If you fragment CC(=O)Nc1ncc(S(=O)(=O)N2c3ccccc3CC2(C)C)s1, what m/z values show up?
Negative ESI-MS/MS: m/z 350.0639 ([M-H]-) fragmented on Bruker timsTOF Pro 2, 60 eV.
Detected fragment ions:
(83.025, 6)
(106.066, 4)
(130.066, 100)
(146.098, 47)
CCS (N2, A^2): 178.7
